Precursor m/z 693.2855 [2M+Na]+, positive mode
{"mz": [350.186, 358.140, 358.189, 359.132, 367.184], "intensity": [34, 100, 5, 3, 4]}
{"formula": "C17H17N7O", "instrument": "Bruker timsTOF Pro 2", "collision_energy": "40 eV", "ccs": "262.3"}
